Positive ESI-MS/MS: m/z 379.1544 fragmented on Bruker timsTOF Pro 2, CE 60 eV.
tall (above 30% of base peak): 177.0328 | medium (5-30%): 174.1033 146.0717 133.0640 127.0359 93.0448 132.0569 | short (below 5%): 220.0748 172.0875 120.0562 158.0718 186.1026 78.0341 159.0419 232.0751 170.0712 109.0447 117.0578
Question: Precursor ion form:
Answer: [M+H]+
Question: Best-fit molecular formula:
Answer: C19H18F4N4
Question: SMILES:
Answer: Fc1cc(CN2CCCC(c3nnc4ccccn34)C2)cc(C(F)(F)F)c1
